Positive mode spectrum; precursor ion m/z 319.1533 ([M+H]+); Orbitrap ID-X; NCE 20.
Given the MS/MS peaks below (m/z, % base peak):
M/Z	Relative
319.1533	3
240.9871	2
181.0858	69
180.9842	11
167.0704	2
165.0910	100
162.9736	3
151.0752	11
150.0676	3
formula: C18H22O5
np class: Shikimates and Phenylpropanoids / Stilbenoids / Monomeric stilbenes
groups: phenol; methoxy; benzene ring
name: Chrysotoxine
smiles: COc1ccc(CCc2cc(OC)c(O)c(OC)c2)cc1OC
